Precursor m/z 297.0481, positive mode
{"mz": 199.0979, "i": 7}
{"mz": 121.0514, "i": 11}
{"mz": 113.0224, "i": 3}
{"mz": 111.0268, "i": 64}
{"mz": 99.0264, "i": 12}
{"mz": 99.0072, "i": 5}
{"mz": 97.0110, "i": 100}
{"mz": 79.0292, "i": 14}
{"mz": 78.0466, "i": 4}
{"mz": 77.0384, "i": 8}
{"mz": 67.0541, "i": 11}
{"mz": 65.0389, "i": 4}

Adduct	[M+H]+
Candidate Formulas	C9H13ClN2O7 (-1.0 ppm), C14H11F2O3P (-1.9 ppm), C11H12N4O2S2 (+2.2 ppm), C11H12F3O4P (-5.8 ppm), C7H10ClFN6O4 (-9.4 ppm); 70 CHNOPSFCl formulas within 10 ppm
Formula	C11H12N4O2S2
Precursor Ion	C11H13N4O2S2+
Groups	nitrile; sulfonamide; thiophene; pyrazole
Smiles	Cc1cc(S(=O)(=O)Nc2nn(C)cc2C#N)sc1C
Instrument	Bruker timsTOF Pro 2
Collision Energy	60 eV
Ccs	169.1
